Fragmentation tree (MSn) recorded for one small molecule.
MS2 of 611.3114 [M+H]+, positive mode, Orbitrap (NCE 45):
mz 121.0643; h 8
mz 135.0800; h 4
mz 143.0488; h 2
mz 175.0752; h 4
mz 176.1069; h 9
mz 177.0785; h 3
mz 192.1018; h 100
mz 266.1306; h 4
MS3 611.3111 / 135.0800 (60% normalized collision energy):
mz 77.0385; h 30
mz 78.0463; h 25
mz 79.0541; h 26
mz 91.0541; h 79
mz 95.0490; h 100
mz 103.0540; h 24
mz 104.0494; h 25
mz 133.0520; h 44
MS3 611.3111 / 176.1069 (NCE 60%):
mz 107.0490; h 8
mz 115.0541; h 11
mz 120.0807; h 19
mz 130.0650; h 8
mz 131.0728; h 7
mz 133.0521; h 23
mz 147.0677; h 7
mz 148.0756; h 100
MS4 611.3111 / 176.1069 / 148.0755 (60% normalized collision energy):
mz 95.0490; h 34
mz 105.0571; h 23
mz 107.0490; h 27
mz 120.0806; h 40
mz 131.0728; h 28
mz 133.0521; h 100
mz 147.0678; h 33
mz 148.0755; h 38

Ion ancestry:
C37H43N2O6+, minus C28H32N2O5 gives C9H11O+
C37H43N2O6+, minus C26H29NO5 gives C11H14NO+, minus C2H4 gives C9H10NO+
1. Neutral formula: C37H42N2O6
2. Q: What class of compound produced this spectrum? Isoquinolines and derivatives / Benzylisoquinolines
3. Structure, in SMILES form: COc1ccc(CC2c3cc(Oc4cc(CC5c6cc(O)c(OC)cc6CCN5C)ccc4O)c(OC)cc3CCN2C)cc1
4. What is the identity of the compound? Isoliensinine
